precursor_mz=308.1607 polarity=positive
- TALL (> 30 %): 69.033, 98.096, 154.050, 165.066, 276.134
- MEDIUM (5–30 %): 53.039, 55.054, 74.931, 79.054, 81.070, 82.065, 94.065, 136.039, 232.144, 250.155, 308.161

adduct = [M+H]+
candidate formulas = C15H21N3O4 (+0.7 ppm), C8H18F5N7 (-3.1 ppm), C9H22N7O3P (+4.1 ppm), C18H20F3N (-4.4 ppm); 11 CHNOPSFCl formulas within 5 ppm
formula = C15H21N3O4
groups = amide, methoxy, carbamate, piperidine
smiles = COC(=O)N1CCC(CNC(=O)c2cc(C3CC3)on2)CC1
instrument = Orbitrap ID-X, MSn scans merged into one pseudo-MS2
collision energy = merged NCE 15/20/40/60
